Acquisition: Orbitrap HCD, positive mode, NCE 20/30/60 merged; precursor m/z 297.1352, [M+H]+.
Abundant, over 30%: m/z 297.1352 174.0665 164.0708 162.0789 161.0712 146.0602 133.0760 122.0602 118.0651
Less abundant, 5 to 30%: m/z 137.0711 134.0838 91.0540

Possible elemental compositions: C16H16N4O2 (+2.0 ppm), C12H21FO7 (+2.7 ppm), C12H24O6S (-4.8 ppm); 16 CHNOPSFCl formulas within 5 ppm
Which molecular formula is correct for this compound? C16H16N4O2
Fragment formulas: 174.0665 C9H8N3O+, 162.0789 C9H10N2O+, 161.0712 C9H9N2O+, 146.0602 C9H8NO+, 137.0711 C7H9N2O+, 133.0760 C8H9N2+, 122.0602 C7H8NO+, 118.0651 C8H8N+
Which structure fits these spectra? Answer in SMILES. c12ccc(N=Nc3cc(C)c(O)cc3N)cc1CCC(=O)N2
